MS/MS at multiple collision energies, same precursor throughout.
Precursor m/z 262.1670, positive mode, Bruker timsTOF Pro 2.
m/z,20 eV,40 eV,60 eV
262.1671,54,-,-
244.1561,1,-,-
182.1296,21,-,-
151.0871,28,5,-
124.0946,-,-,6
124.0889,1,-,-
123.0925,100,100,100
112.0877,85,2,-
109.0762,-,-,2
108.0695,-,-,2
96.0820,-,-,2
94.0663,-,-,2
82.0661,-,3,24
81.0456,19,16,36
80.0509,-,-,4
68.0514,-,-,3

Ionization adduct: [M+H]+. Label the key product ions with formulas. 182.1296 C9H16N3O+, 151.0871 C8H11N2O+, 123.0925 C7H11N2+, 112.0877 C5H10N3+, 81.0456 C4H5N2+. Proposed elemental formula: C13H19N5O. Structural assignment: Cc1nn(C)c(C)c1CC(=O)N(C)Cc1cc[nH]n1.
